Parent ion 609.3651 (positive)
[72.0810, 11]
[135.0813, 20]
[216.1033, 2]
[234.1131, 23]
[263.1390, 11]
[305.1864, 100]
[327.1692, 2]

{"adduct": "[2M+H]+", "neutral_mass": "304.1787", "formula": "C17H24N2O3", "smiles": "COc1ccccc1CCNC(=O)C1CC(=O)N(C(C)C)C1", "instrument": "Bruker timsTOF Pro 2", "collision_energy": "stepped 20/40/60 eV", "ccs": "248.8"}
